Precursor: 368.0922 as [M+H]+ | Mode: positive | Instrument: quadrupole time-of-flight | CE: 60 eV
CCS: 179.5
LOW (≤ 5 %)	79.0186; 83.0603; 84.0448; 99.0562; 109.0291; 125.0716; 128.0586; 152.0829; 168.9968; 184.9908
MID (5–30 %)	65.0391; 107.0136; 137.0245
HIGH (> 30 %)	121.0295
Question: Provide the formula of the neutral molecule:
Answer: C15H17N3O6S
Question: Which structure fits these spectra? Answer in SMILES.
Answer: CCc1nnc(C2CN(S(=O)(=O)c3ccc4c(c3)OCO4)CCO2)o1
